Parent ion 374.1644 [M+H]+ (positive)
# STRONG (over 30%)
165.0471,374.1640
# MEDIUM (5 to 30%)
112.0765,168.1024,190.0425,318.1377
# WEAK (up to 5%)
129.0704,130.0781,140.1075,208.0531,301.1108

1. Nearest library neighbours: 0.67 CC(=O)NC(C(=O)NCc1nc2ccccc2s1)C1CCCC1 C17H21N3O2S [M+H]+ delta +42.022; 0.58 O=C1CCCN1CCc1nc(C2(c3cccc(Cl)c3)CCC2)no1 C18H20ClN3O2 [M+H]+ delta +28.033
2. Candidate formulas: C20H24ClN3O2 (+3.8 ppm), C15H22ClF2N7 (-5.9 ppm), C10H24FN7O5S (+7.4 ppm), C13H20F5N5O2 (+9.1 ppm), C14H29Cl2N3O4 (+9.7 ppm); 73 CHNOPSFCl formulas within 10 ppm
3. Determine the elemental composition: C20H24ClN3O2
4. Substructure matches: amide, benzene ring, piperidine, aryl chloride
5. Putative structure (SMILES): Clc1cccc(C2(c3noc(C4CCCN(C(=O)CC)C4)n3)CCC2)c1
6. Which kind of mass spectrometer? Bruker timsTOF Pro 2
7. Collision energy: 20 eV
8. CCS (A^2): 183.1
